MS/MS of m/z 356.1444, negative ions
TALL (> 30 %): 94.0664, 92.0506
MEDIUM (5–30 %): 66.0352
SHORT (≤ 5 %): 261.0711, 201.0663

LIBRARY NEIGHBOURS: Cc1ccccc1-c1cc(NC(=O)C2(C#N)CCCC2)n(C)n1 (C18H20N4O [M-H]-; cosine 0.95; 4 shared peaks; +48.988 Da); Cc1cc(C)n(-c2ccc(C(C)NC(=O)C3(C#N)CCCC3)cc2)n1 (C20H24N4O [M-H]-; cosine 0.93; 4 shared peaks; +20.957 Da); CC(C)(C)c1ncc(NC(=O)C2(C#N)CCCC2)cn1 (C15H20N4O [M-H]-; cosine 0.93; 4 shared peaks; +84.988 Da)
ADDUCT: [M-H]-
FORMULA: C19H23N3O2S
SMILES: S1CCN(C(=O)c2cccc(NC(=O)C3(C#N)CCCC3)c2C)CC1
INSTRUMENT: Bruker timsTOF Pro 2
COLLISION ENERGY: 40 eV
CCS: 191.1
